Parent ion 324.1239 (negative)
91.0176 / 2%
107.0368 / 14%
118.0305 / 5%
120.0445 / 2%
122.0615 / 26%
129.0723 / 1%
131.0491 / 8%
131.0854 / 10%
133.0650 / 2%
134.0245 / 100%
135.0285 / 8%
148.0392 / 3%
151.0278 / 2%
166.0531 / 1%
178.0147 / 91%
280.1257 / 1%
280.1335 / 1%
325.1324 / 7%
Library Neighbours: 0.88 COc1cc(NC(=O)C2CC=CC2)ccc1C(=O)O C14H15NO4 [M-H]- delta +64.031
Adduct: [M-H]-
Neutral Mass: 325.1314
Candidate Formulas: C19H19NO4 (-0.7 ppm), C13H25Cl2N3O2 (-3.7 ppm), C12H16F5N5 (-4.3 ppm); 45 CHNOPSFCl formulas within 10 ppm
Formula: C19H19NO4
Fragments: 178.0147 C8H4NO4-, 134.0245 C7H4NO2-, 131.0854 C10H11-, 131.0491 C9H7O-, 122.0615 C7H8NO-
Rdbe: 11
Smiles: COc1cc(NC(=O)C2(c3cccc(C)c3)CC2)ccc1C(=O)O
Name: 2-methoxy-4-[1-(3-methylphenyl)cyclopropaneamido]benzoic acid
Instrument: Bruker timsTOF Pro 2
Collision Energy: 40 eV
Ccs: 202.4
